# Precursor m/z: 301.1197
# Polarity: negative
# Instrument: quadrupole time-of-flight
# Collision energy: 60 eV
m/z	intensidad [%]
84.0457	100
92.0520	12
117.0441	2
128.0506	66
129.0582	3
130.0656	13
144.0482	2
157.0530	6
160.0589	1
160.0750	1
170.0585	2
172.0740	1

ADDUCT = [M-H]-
NEUTRAL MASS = 302.1267
FORMULA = C16H18N2O4
FRAGMENTS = 130.0656 C9H8N-; 128.0506 C9H6N-; 84.0457 C4H6NO-
SMILES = CC(=O)N1CCC(NC(=O)C2(C(=O)O)CC2)c2ccccc21
